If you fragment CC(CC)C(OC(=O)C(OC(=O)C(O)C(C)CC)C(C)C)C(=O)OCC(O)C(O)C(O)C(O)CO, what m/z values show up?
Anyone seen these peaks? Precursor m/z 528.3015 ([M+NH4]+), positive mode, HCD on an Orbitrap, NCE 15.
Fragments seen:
-----
(159.138, 0.16)
(165.076, 0.11)
(215.128, 0.43)
(229.143, 0.12)
(261.133, 0.10)
(329.196, 0.49)
(361.186, 0.31)
(375.202, 0.10)
(379.197, 0.36)
(393.212, 0.15)
(475.254, 1.00)
(493.264, 0.20)
-----
